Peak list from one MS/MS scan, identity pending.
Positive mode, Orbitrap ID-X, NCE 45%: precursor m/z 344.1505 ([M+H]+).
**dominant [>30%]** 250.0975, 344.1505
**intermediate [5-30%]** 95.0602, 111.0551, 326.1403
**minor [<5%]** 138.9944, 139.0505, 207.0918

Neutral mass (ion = [M+H]+): 344.1505 - 1.0073 = 343.1432 Da.
5 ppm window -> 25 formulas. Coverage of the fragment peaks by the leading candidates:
C12H18F5N5O +0.2 ppm, 97%
C20H17N5O -0.3 ppm, 97%
C12H21N7O3S +1.6 ppm, 97%
C9H22FN7O4S -1.7 ppm, 94%
C17H18FN5O2 -3.6 ppm, 92%
Tie-break: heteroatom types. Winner C20H17N5O (-0.3 ppm, RDBE 15); runner-up C12H18F5N5O needs more element kinds.
What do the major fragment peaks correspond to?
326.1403 C20H16N5+, loss of water (H2O)
250.0975 C15H12N3O+, loss of C5H6N2
207.0918 C14H11N2+, loss of C6H7N3O
95.0602 C5H7N2+, loss of C15H11N3O
Product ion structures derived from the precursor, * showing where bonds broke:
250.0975 *C(=O)Nc1cccc(-c2cn3cccc(C)c3n2)c1
207.0918 *c1cccc(-c2cn3cccc(C)c3n2)c1
95.0602 *c1cncc(C)n1
Answer: C20H17N5O, c1(C)cncc(C(=O)Nc2cccc(-c3cn4cccc(C)c4n3)c2)n1
